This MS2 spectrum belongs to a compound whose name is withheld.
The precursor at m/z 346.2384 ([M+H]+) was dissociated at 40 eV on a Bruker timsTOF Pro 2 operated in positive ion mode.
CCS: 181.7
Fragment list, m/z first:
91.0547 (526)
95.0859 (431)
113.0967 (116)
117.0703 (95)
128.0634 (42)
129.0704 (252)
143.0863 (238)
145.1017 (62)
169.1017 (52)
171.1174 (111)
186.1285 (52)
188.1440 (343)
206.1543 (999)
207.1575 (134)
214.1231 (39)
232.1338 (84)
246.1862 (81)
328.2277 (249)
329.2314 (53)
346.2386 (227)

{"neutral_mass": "345.2304", "precursor_ion": "C21H32NO3+", "neutral_losses": "H2O (water) to 328.2277", "formula": "C21H31NO3", "rdbe": "7", "groups": "amide; alcohol; benzene ring; piperidine", "smiles": "CCC1OCCCC1C(=O)N1CCC(CO)(Cc2ccccc2)CC1"}
